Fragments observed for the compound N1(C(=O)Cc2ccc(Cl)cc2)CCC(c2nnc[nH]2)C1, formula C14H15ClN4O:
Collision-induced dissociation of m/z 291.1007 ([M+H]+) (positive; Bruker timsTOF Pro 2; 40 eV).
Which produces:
TALL [over 30%] | 110.0718 [C5H8N3+],125.0158 [C7H6Cl+],139.0985 [C6H11N4+]
MEDIUM [5 to 30%] | 137.0833
SHORT [up to 5%] | 82.0413 [C3H4N3+],89.0396 [C7H5+],108.0563 [C5H6N3+],122.0720 [C6H8N3+]
CCS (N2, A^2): 167.6
